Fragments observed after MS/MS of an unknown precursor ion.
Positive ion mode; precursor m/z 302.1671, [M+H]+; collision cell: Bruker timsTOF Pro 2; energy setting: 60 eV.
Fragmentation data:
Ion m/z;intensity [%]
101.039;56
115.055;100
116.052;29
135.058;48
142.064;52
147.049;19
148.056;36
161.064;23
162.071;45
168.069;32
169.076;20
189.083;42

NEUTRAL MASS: 301.1590
PRECURSOR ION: C17H21FN3O+
FORMULA: C17H20FN3O
RDBE: 9
GROUPS: amide, benzene ring, pyrazole, aryl fluoride
SMILES: CC(NC(=O)C1(C)CCC1)c1ccc(-n2cccn2)c(F)c1
NAME: N-[(1S)-1-[3-fluoro-4-(1H-pyrazol-1-yl)phenyl]ethyl]-1-methylcyclobutane-1-carboxamide
